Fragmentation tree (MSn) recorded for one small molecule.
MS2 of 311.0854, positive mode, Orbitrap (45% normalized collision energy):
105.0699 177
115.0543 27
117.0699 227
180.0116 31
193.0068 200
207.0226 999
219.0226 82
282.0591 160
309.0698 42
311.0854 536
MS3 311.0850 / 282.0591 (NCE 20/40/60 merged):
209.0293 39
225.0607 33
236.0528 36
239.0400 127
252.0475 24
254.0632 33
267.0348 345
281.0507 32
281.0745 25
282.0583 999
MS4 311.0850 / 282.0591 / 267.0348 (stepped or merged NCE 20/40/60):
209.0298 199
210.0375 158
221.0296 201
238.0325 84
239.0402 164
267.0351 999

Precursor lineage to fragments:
C17H15N2O2S+, minus CH3N gives C16H12NO2S+, minus CH3 gives C15H9NO2S+
Precursor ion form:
[M+H]+
Q: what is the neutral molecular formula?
C17H14N2O2S
Q: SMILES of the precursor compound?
c1ccc2c(c1)CCN(c1nc3cc4c(cc3s1)OCO4)C2
